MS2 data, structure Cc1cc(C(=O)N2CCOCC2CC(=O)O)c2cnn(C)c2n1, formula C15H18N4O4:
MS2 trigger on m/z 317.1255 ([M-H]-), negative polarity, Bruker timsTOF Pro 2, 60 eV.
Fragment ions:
dominant [above 30% of base peak] | 146.0752 / 131.0491 / 116.0258
intermediate [5-30%] | 160.0885 / 145.0644 / 117.0460 / 89.0139 / 65.0142
